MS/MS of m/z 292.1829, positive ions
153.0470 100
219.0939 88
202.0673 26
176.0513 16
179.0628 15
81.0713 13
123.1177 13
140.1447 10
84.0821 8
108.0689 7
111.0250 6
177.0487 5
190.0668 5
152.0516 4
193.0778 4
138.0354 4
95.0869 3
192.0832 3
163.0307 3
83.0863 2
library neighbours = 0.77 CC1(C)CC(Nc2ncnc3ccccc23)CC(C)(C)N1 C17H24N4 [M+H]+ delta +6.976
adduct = [M+H]+
formula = C16H22FN3O
fragments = 219.0939 C12H12FN2O+, 202.0673 C12H9FNO+, 179.0628 C9H8FN2O+, 176.0513 C10H7FNO+, 153.0470 C7H6FN2O+
smiles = CC1(C)CC(Nc2nc3cc(F)ccc3o2)CC(C)(C)N1
instrument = Bruker timsTOF Pro 2
collision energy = 40 eV
ccs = 166.4
